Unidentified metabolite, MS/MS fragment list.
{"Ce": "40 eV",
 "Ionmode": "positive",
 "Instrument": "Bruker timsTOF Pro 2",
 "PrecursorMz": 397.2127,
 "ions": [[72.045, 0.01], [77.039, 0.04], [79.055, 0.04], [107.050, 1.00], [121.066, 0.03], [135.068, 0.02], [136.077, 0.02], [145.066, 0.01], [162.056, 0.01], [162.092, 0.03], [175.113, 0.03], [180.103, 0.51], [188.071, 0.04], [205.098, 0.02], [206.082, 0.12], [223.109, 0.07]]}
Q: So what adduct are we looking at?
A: [M+H]+
Q: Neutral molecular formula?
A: C23H28N2O4
Q: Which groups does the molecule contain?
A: phenol; urea; benzene ring; morpholine
Q: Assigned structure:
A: C1CCCC1Oc1ccccc1CNC(=O)N1CCOC(c2cccc(O)c2)C1
